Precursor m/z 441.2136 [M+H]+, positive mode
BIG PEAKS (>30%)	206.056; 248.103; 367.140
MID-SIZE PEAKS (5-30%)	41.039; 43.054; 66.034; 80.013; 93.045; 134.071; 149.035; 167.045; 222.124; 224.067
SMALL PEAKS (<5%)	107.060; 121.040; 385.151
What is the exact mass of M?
440.2060
Proposed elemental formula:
C23H28N4O5
Tentative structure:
CCCCOC(=O)c1ccc(NC(=O)c2cc3c(=O)n(C)c(=O)n(C)c3n2CCC)cc1
Instrument:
Orbitrap ID-X, MSn scans merged into one pseudo-MS2
CE:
NCE 20/30/40/60 merged
